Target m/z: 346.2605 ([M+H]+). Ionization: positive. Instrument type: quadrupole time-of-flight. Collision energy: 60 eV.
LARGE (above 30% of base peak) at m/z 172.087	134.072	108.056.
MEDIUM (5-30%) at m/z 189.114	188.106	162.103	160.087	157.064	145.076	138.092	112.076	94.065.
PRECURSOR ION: C19H32N5O+
FORMULA: C19H31N5O
GROUPS: amide; tertiary amine; aniline nitrogen; piperidine; pyrimidine
SMILES: CN(C)CCN(C(=O)C1CCN(c2ncccn2)CC1)C1CCCC1
